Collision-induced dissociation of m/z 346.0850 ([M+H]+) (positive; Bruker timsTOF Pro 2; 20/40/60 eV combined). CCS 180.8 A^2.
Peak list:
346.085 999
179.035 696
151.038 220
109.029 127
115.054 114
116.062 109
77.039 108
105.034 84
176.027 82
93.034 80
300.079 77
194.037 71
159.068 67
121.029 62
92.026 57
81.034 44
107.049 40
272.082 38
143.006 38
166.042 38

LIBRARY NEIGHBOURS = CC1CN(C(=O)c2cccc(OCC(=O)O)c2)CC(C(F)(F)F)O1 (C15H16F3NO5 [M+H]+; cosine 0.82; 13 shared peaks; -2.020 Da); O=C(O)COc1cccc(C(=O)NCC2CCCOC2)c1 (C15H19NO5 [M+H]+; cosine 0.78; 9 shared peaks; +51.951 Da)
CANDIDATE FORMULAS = C18H16ClNO4 (+2.7 ppm), C11H18F3N3O2S2 (-4.4 ppm), C15H20ClNO4S (-7.1 ppm), C13H14ClF2N5O2 (-7.8 ppm); 95 CHNOPSFCl formulas within 10 ppm
FORMULA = C18H16ClNO4
FRAGMENTS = 179.035 C9H7O4+, 176.027 C10H7ClN+, 151.038 C8H7O3+, 116.062 C9H8+, 115.054 C9H7+, 105.034 C7H5O+, 93.034 C6H5O+, 77.039 C6H5+
RDBE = 11
NAME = 2-[3-(5-chloro-1,2,3,4-tetrahydroisoquinoline-2-carbonyl)phenoxy]acetic acid
SMILES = O=C(O)COc1cccc(C(=O)N2CCc3c(Cl)cccc3C2)c1
